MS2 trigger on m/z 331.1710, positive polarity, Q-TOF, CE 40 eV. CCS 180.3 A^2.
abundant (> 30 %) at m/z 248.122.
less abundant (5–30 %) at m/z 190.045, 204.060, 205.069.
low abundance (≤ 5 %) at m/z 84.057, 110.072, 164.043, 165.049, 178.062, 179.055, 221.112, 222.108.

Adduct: [M+H]+
Formula: C16H22N6S
Smiles: Cc1nc(NC(C)c2nncn2C)c2c(CC(C)C)csc2n1
Name: 2-methyl-N-[1-(4-methyl-4H-1,2,4-triazol-3-yl)ethyl]-5-(2-methylpropyl)thieno[2,3-d]pyrimidin-4-amine
